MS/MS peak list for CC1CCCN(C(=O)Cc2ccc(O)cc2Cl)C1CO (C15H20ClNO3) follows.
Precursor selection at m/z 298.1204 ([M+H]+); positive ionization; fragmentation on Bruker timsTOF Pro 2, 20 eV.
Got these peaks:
298.1208;78|280.1107;4|141.0106;16|130.1230;100|112.1126;28
